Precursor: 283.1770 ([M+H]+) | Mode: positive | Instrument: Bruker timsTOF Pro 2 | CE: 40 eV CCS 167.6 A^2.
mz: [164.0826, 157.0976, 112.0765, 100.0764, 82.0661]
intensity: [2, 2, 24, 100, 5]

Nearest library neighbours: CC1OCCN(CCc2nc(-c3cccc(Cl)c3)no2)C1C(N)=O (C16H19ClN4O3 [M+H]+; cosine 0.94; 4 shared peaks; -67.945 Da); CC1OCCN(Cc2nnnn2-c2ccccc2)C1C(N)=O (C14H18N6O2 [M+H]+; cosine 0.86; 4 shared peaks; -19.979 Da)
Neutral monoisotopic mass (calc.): 282.1692
Possible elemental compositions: C13H22N4O3 (+1.9 ppm), C8H23ClN8O (+4.9 ppm), C13H22F4N2 (-7.8 ppm), C13H25ClF2N2 (+8.1 ppm); 10 CHNOPSFCl formulas within 10 ppm
Which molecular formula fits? C13H22N4O3
Functional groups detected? amide; tertiary amine; morpholine
Connectivity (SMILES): CC1OCCN(Cc2noc(C(C)(C)C)n2)C1C(N)=O
